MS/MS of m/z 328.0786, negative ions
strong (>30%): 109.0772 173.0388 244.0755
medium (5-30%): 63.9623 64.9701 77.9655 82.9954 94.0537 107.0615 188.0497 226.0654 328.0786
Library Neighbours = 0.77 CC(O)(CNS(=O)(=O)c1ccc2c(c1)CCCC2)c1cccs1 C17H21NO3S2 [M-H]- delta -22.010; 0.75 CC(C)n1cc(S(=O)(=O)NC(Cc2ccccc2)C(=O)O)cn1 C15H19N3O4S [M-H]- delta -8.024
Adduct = [M-H]-
Neutral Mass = 329.0868
Formula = C13H19N3O3S2
Smiles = Cc1nn(C)c(C)c1S(=O)(=O)NCC(C)(O)c1cccs1
Instrument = Orbitrap ID-X, MSn scans merged into one pseudo-MS2
Collision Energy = stepped or merged NCE 20/30/40/60
